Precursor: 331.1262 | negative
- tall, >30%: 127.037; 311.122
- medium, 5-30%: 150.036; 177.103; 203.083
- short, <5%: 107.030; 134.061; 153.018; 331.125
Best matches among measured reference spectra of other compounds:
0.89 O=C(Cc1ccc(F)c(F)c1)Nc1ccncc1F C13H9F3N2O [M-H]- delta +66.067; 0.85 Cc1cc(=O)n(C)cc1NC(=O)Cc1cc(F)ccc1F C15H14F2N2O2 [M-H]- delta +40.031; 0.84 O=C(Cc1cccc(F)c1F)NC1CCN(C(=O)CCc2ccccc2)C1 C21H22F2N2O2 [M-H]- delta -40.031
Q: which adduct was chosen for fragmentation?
[M-H]-
Formula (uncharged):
C18H18F2N2O2
What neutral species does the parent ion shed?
FH (hydrogen fluoride) to 311.122
Structure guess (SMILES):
Cc1cccc(C(=O)NCCNC(=O)Cc2cc(F)ccc2F)c1
MS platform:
Bruker timsTOF Pro 2
Collision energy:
20 eV
Collision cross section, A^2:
177.6
